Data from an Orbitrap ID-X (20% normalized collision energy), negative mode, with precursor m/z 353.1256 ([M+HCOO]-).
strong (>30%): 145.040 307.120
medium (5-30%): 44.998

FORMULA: C17H16N4O2
SMILES: O=C(NCCCn1cnc2ccccc2c1=O)c1ccncc1
